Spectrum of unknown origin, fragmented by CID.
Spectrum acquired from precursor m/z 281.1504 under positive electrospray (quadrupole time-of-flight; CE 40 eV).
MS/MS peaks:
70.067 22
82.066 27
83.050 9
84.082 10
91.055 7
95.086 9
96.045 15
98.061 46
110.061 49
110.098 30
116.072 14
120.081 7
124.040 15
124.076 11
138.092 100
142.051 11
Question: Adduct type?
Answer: [M+H]+
Question: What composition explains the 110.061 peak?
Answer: C6H8NO+
Question: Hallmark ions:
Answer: 70.067 = pyrrolinium (proline/pyrrolidine immonium)
Question: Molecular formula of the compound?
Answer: C14H20N2O4
Question: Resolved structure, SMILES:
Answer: CCc1noc(CC)c1CC(=O)N1CCC(C(=O)O)C1
Question: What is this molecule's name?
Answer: 1-[2-(3,5-diethyl-1,2-oxazol-4-yl)acetyl]pyrrolidine-3-carboxylic acid
